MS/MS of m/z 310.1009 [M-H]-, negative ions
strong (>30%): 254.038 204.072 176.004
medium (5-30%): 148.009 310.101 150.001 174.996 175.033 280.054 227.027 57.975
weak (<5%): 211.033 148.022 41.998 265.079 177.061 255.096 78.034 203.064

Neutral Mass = 311.1092
Formula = C17H17N3OS
Fragments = 254.038 C13H8N3OS-; 204.072 C11H12N2S-; 176.004 C8H4N2OS-
Diagnostic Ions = 41.998 = cyanate
Smiles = CCC1CCc2c(sc(NC(=O)c3ccncc3)c2C#N)C1
Instrument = Orbitrap ID-X
Collision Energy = 60% (normalized)
